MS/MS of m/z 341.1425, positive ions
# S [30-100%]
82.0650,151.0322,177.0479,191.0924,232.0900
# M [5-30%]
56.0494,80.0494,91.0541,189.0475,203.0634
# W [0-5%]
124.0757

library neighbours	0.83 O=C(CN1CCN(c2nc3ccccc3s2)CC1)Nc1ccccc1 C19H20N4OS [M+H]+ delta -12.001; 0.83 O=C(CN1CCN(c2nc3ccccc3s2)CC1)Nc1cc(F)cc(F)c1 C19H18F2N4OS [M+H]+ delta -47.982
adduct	[M+H]+
formula	C18H20N4OS
fragments	177.0479 C9H9N2S+; 151.0322 C7H7N2S+; 82.0650 C5H8N+
instrument	Orbitrap ID-X
collision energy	NCE 45
